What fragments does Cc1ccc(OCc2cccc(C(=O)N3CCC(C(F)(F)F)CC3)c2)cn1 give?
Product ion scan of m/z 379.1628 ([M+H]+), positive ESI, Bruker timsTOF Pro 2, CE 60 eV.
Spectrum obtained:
89.0390/6, 90.0468/23, 91.0549/100, 118.0423/19, 119.0499/46
